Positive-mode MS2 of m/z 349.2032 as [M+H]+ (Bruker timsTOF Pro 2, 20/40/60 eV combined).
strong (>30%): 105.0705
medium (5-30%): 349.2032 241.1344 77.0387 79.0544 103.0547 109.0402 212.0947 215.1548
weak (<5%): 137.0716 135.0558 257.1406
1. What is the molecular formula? C21H24N4O
2. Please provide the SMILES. CCn1nc(C)cc1C(=O)N(Cc1ccccn1)Cc1ccccc1C
3. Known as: 1-ethyl-3-methyl-N-[(2-methylphenyl)methyl]-N-[(pyridin-2-yl)methyl]-1H-pyrazole-5-carboxamide
